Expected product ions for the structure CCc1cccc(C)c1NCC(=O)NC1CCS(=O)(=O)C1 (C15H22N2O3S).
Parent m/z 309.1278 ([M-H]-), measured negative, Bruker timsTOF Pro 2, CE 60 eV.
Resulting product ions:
strong (>30%): 63.9632 78.9865
medium (5-30%): 144.0810 144.0853
